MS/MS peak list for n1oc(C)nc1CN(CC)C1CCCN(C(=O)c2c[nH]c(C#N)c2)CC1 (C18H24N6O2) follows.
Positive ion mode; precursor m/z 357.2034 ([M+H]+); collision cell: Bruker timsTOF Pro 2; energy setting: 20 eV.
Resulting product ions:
m/z, norm. int., Annotation
273.1716, 100, C15H21N4O+
216.1135, 71, C12H14N3O+
357.2041, 28, C18H25N6O2+
98.0967, 15, C6H12N+
214.0980, 12, C12H12N3O+
96.0810, 7, C6H10N+
230.1294, 6, C13H16N3O+
112.1122, 4, C7H14N+
119.0241, 3, C6H3N2O+
186.1030, 2, C11H12N3+
CCS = 187.6
